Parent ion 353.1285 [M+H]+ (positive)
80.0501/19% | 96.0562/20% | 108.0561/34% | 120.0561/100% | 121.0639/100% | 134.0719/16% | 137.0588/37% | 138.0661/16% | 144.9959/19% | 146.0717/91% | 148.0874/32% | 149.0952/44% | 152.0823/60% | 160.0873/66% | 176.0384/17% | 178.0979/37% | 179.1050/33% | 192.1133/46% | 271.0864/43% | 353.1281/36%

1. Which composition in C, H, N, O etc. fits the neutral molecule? C15H20N4O4S
2. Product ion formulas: 160.0873 C9H10N3+; 146.0717 C8H8N3+; 120.0561 C6H6N3+
3. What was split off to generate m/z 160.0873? C6H11NO4S
4. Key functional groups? methoxy; sulfonamide; pyrrolidine; furan; pyrimidine
5. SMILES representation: COC1CC(CNS(=O)(=O)c2ccc(C)o2)N(c2ccncn2)C1
6. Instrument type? Bruker timsTOF Pro 2
7. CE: 40 eV
8. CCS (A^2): 178.6
